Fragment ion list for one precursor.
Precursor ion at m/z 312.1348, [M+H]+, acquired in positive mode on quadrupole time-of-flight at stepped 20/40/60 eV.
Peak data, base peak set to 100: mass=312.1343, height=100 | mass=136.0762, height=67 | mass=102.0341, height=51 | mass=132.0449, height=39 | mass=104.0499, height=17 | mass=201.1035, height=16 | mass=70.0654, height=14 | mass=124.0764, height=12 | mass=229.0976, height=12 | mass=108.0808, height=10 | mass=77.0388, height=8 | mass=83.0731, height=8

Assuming [M+H]+, what neutral mass results? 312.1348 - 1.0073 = 311.1275 Da.
The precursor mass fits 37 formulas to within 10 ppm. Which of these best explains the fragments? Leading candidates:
C17H17N3O3 +1.7 ppm, 100%
C12H18ClN7O +4.5 ppm, 100%
C11H18N7O2P +5.0 ppm, 100%
Fragment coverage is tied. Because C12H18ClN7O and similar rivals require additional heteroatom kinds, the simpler C17H17N3O3 is chosen (+1.7 ppm; RDBE 11).
Observed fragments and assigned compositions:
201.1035 C12H13N2O+, loss of C5H5NO2
136.0762 C8H10NO+, loss of C9H8N2O2
132.0449 C8H6NO+, loss of C9H12N2O2
124.0764 C7H10NO+, loss of C10H8N2O2
104.0499 C7H6N+, loss of C10H12N2O3
102.0341 C7H4N+, loss of C10H14N2O3
70.0654 C4H8N+, loss of C13H10N2O3; pyrrolinium (proline/pyrrolidine immonium)
Bond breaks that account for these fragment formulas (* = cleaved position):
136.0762 *CCCC(*)c1cc(C)no1
132.0449 *COc1cccc(C#N)c1
124.0764 *CCC(*)c1cc(C)no1
104.0499 *c1cccc(C#N)c1
So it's Cc1cc(C2CCCN2C(=O)COc2cccc(C#N)c2)on1, which fits C17H17N3O3.
